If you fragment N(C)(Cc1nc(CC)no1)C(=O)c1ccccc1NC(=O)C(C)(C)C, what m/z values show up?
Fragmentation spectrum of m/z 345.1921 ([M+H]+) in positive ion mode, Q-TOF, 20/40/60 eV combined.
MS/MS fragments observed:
- +, below 5%: 164.0832 92.0500 [C6H6N+] 145.0891 [C10H11N+] 150.0668 [C7H8N3O+] 107.0604 160.1121 [C11H14N+] 95.0608 [C5H7N2+]
- ++, 5-30%: 133.1024 141.1032 196.1082 142.0985 [C6H12N3O+] 109.0765 186.1031 [C11H12N3+] 77.0407 [C6H5+] 99.0562 [C4H7N2O+]
- +++, above 30% of base peak: 204.1026 [C12H14NO2+]
